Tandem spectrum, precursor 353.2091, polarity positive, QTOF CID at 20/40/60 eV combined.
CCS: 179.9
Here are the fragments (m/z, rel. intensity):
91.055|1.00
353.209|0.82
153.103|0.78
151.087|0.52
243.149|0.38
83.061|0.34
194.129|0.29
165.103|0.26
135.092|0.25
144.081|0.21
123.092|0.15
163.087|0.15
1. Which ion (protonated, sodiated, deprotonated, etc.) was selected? [M+H]+
2. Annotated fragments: 194.129 C10H16N3O+; 153.103 C8H13N2O+; 151.087 C8H11N2O+; 91.055 C7H7+; 83.061 C4H7N2+
3. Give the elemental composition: C19H24N6O
4. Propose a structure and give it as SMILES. Cn1ccnc1C1OCCC1CNCc1cnnn1Cc1ccccc1
